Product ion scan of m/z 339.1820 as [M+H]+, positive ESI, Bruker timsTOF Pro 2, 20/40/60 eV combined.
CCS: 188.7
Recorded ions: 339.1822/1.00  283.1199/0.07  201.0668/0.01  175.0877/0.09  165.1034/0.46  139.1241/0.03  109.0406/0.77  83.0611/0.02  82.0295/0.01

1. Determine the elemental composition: C19H22N4O2
2. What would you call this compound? 5-methyl-N-[2-methyl-3-(1,3-oxazol-2-yl)phenyl]-1-(2-methylpropyl)-1H-pyrazole-4-carboxamide
3. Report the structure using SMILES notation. Cc1c(NC(=O)c2cnn(CC(C)C)c2C)cccc1-c1ncco1
